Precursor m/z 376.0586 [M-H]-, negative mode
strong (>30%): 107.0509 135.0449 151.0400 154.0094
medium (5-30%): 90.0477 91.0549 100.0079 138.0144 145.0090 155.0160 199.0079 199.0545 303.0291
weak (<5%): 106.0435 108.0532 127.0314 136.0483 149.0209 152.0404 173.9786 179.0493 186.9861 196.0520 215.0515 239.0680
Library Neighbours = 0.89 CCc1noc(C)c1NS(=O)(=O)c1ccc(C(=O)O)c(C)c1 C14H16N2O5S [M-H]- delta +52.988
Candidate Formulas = C14H14F3N3O4S (+0.4 ppm), C11H16Cl2F3N5O2 (+6.8 ppm), C12H13F6N3O2S (+6.9 ppm); 154 CHNOPSFCl formulas within 10 ppm
Formula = C14H14F3N3O4S
Fragments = 199.0079 C8H7O4S-; 135.0449 C8H7O2-
Smiles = S(=O)(=O)(Nc1cnn(CC)c1C(F)(F)F)c1ccc(C(=O)O)c(C)c1
Name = 4-{[1-ethyl-5-(trifluoromethyl)-1H-pyrazol-4-yl]sulfamoyl}-2-methylbenzoic acid
Instrument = Bruker timsTOF Pro 2
Collision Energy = 60 eV
Ccs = 178.1
